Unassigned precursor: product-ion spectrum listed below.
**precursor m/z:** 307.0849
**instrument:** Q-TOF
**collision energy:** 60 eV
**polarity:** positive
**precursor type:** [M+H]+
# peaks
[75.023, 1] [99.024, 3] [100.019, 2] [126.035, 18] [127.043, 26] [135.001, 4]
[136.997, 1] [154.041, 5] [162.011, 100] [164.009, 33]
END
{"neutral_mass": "306.0771", "precursor_ion": "C15H16ClN2O3+", "fragments": "162.011 C9H5ClN+, 127.043 C9H5N+, 126.035 C9H4N+", "formula": "C15H15ClN2O3", "rdbe": "9", "groups": "amide; benzene ring; pyridine; aryl chloride", "name": "7-chloro-N-[(1,4-dioxan-2-yl)methyl]quinoline-2-carboxamide", "smiles": "O=C(NCC1COCCO1)c1ccc2ccc(Cl)cc2n1"}
